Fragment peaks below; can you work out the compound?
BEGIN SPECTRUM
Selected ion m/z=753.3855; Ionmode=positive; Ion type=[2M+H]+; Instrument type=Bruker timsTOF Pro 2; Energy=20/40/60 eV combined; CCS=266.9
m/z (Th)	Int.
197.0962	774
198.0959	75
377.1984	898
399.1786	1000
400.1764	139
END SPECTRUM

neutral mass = 376.1899
fragments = 377.1984 C22H25N4O2+, 197.0962 C14H13O+
formula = C22H24N4O2
groups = lactam, methoxy, secondary amine, benzene ring, pyrazole
smiles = COc1ccccc1-c1ccc(CNC2CCN(c3cnn(C)c3)C2=O)cc1
